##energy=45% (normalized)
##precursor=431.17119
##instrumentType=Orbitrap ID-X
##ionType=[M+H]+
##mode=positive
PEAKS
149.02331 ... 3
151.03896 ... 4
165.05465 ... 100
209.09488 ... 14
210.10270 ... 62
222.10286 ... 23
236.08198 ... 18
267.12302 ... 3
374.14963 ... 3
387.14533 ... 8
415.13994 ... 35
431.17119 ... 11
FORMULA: C24H22N4O4
GROUPS: amide, methoxy, benzene ring, imidazole
SMILES: c1(-n2cnc3ccccc32)ccc(NC(=O)CNC(=O)c2ccc(OC)c(OC)c2)cc1
